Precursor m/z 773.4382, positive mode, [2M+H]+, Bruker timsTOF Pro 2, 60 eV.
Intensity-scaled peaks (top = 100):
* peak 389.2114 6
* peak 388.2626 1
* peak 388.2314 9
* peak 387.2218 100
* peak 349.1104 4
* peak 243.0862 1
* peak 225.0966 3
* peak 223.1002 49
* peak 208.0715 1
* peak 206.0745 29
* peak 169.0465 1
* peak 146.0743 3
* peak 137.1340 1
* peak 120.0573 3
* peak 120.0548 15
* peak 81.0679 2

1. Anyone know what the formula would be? C21H30N4OS
2. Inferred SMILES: c12ccccn1c(C(CCSC)NC(=O)C1CCC3CCCCC3C1)nn2
